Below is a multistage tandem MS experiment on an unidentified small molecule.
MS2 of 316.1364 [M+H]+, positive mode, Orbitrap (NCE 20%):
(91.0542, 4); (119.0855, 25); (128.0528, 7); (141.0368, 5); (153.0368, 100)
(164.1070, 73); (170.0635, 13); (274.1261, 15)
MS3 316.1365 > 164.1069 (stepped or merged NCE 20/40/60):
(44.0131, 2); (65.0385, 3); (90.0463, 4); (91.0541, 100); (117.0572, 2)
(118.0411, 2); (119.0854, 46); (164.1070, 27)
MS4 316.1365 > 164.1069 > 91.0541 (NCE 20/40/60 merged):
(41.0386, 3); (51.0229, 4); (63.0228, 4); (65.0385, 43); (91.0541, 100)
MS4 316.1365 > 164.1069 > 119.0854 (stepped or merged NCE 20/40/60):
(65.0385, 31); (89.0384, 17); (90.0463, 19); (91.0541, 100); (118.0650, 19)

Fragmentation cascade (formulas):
C18H22NO2S+ -(C8H8OS)-> C10H14NO+ -(C3H7NO)-> C7H7+
C18H22NO2S+ -(C8H8OS)-> C10H14NO+ -(CH3NO)-> C9H11+
{"formula": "C18H21NO2S", "smiles": "CCC(C(=O)NCCc1ccc(C(C)=O)s1)c1ccccc1"}
